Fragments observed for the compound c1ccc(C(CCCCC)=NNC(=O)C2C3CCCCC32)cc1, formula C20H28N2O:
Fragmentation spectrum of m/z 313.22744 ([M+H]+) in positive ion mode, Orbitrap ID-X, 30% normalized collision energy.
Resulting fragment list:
(104.04918,33)[C7H6N+]  (132.08052,9)[C9H10N+]  (140.10671,15)[C8H14NO+]  (174.12746,100)[C12H16N+]  (176.14311,15)[C12H18N+]  (204.14926,8)  (217.13333,57)[C13H17N2O+]  (313.22687,47)[C20H29N2O+]
